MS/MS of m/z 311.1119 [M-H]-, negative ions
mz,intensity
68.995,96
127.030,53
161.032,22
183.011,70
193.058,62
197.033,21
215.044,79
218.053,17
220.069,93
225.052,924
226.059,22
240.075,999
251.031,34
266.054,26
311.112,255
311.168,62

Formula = C14H15F3N4O
Fragments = 240.075 C11H9F3N3-, 220.069 C11H8F2N3-, 68.995 CF3-
Smiles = CCNC(=O)CN(C)c1nc(C(F)(F)F)nc2ccccc12
Instrument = Orbitrap ID-X, MSn scans merged into one pseudo-MS2
Collision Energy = NCE 20/30/40/60 merged
